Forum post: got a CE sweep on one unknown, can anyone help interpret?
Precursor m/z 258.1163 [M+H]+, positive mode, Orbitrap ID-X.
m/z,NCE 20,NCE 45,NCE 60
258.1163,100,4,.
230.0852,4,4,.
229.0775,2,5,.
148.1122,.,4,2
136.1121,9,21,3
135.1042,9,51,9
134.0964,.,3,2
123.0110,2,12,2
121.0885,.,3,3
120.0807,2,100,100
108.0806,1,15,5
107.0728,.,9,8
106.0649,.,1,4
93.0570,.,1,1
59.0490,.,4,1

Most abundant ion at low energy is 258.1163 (C12H20NO3S+); at high energy it is 120.0807 (C8H10N+).
{"fragments": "136.1121 C9H14N+; 135.1042 C9H13N+; 123.0110 C3H7O3S+; 120.0807 C8H10N+; 108.0806 C7H10N+", "formula": "C12H19NO3S", "class": "Toluenes", "smiles": "O=S(=O)(O)CCCN(CC)c1cccc(C)c1"}
